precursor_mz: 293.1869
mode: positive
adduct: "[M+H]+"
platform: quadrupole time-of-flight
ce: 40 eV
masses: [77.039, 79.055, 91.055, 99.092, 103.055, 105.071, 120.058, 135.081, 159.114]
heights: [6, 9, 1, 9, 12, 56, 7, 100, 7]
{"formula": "C16H24N2O3", "smiles": "COC(=O)CN1CCN(C(C)c2ccccc2OC)CC1"}
